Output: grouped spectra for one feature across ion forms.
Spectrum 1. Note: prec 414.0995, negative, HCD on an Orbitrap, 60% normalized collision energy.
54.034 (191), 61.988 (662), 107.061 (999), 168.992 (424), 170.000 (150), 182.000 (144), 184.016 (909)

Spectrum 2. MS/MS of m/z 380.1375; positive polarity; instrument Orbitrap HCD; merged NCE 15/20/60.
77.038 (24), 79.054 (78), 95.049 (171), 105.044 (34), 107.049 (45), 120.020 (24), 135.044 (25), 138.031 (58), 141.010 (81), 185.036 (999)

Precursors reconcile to 379.1301 from 414.0995 as [M+Cl]-; 379.1302 from 380.1375 as [M+H]+.
1. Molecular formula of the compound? C18H22ClN3O4
2. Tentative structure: COc1cc(CNC(=O)c2n[nH]c3c2CC(C)OC3C)cc(Cl)c1OC
